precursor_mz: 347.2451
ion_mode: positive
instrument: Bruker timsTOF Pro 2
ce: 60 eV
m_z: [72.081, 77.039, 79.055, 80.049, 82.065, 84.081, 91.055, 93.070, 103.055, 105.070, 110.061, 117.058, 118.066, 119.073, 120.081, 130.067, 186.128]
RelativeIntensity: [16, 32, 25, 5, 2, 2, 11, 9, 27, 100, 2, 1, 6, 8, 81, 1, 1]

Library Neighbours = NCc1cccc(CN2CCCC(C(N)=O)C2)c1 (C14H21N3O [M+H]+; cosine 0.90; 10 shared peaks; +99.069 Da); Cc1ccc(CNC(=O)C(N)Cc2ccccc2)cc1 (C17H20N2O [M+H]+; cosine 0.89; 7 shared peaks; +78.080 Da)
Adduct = [M+H]+
Neutral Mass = 346.2369
Candidate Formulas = C19H30N4O2 (+2.7 ppm), C14H30F4N4O (+6.5 ppm), C17H29F3N4 (+9.8 ppm); 16 CHNOPSFCl formulas within 10 ppm
Formula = C19H30N4O2
Fragments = 120.081 C8H10N+, 105.070 C8H9+, 103.055 C8H7+, 79.055 C6H7+, 77.039 C6H5+
Rdbe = 7
Name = 1-[(3-{[(2S)-2-amino-3-methylbutanamido]methyl}phenyl)methyl]piperidine-3-carboxamide
Smiles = CC(C)C(N)C(=O)NCc1cccc(CN2CCCC(C(N)=O)C2)c1
